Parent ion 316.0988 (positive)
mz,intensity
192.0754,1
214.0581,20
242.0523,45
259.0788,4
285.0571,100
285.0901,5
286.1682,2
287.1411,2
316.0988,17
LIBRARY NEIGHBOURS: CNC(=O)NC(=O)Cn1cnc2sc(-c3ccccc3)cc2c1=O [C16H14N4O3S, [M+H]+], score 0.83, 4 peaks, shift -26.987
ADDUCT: [M+Na]+
FORMULA: C10H14F3N5O2
FRAGMENTS: 285.0571 C9H9F3N4NaO2+; 259.0788 C8H11F3N4NaO+; 242.0523 C8H8F3N3NaO+
SMILES: CNC(=O)NC(=O)C(C)Nc1ccn(CC(F)(F)F)n1
INSTRUMENT: Bruker timsTOF Pro 2
COLLISION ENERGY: 20 eV
CCS: 245.2
